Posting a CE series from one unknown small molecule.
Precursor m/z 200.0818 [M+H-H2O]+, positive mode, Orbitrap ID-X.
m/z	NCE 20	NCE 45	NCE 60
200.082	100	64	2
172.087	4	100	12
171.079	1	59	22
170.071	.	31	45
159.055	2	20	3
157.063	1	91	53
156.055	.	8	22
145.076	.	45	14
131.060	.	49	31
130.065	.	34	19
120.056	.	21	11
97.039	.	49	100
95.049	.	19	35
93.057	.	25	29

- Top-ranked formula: C11H11N3O2
- Please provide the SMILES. Cc1cc(C(=O)O)c(C)n1-c1ncccn1
- Name: 2,5-dimethyl-1-(pyrimidin-2-yl)-1H-pyrrole-3-carboxylic acid
